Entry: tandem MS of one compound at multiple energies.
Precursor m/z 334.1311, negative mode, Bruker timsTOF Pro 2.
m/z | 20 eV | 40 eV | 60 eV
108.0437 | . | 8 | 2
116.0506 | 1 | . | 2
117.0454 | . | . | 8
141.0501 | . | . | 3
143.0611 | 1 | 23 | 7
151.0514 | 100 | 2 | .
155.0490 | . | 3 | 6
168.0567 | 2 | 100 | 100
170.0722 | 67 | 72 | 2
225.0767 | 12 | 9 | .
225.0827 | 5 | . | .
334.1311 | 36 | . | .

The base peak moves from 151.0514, C7H7N2O2-, at the lowest energy to 168.0567, C10H6N3-, at the highest.
1. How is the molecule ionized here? [M-H]-
2. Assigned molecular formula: C18H17N5O2
3. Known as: 3-[5-(4-cyclopropyl-1,3-oxazole-5-carbonyl)-3H,4H,5H,6H,7H-imidazo[4,5-c]pyridin-4-yl]pyridine
4. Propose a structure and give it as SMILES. O=C(c1ocnc1C1CC1)N1CCc2nc[nH]c2C1c1cccnc1
